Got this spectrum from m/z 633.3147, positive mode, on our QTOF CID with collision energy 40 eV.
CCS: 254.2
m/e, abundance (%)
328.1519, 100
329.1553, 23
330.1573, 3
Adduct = [2M+Na]+
Neutral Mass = 305.1627
Formula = C17H23NO4
Precursor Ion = C34H46N2NaO8+
Fragments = 328.1519 C17H23NNaO4+
